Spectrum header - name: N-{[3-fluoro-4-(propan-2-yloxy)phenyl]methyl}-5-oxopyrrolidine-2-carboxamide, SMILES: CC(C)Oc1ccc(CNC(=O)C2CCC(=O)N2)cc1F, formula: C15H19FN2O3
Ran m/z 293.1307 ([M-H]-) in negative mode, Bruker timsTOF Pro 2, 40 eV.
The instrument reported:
82.0310 2
110.0178 9 C6H3FO-
111.0248 5 C6H4FO-
124.0331 5 C7H5FO-
136.0208 13 C7H3FNO-
138.0362 100 C7H5FNO-
153.0720 4 C9H10FO-
192.0462 10 C10H7FNO2-
249.0682 41 C12H10FN2O3-
Collision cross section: 176.9
